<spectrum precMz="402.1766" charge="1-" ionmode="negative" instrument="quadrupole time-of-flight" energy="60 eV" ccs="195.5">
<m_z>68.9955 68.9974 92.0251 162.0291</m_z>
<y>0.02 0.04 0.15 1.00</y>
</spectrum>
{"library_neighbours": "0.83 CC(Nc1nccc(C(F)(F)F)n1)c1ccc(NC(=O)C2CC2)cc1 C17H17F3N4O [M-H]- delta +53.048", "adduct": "[M+HCOO]-", "neutral_mass": "357.1776", "candidate_formulas": "C15H29F2NO4S (-0.4 ppm), C16H22F3N5O (+2.1 ppm), C14H27N7S2 (+4.1 ppm), C14H28FNO8 (-4.2 ppm); 45 CHNOPSFCl formulas within 10 ppm", "formula": "C16H22F3N5O", "precursor_ion": "C17H23F3N5O3-", "fragments": "162.0291 C5H3F3N3-, 92.0251 C4H2N3-", "groups": "amide, secondary amine, piperidine, pyrimidine, trifluoromethyl", "smiles": "O=C(NCCNc1nccc(C(F)(F)F)n1)C1CC1C1CCNCC1", "name": "(1R,2S)-2-(piperidin-4-yl)-N-(2-{[4-(trifluoromethyl)pyrimidin-2-yl]amino}ethyl)cyclopropane-1-carboxamide"}
